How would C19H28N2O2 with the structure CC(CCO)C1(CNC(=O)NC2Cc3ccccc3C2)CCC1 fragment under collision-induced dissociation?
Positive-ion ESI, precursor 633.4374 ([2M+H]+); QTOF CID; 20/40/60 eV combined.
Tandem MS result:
strong (>30%): 134.0964 [C9H12N+] 317.2226 [C19H29N2O2+]
medium (5-30%): 81.0703 [C6H9+] 117.0705 [C9H9+] 123.1175 [C9H15+] 158.1543 [C9H20NO+]
weak (<5%): 95.0857 [C7H11+] 177.1033 [C10H13N2O+]
CCS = 261.5
